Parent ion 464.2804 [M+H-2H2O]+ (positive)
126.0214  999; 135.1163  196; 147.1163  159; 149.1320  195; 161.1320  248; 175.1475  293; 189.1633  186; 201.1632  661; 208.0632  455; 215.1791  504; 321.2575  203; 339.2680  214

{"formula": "C26H45NO6S", "fragments": "339.2680 C24H35O+, 321.2575 C24H33+, 215.1791 C16H23+, 208.0632 C7H14NO4S+, 201.1632 C15H21+, 175.1475 C13H19+, 161.1320 C12H17+, 126.0214 C2H8NO3S+", "rdbe": "5", "smiles": "CC(CCC(=O)NCCS(=O)(=O)O)C1CCC2C3C(O)CC4CC(O)CCC4(C)C3CCC12C", "reported_from": "Homo sapiens", "instrument": "Orbitrap ID-X", "collision_energy": "NCE 30%"}
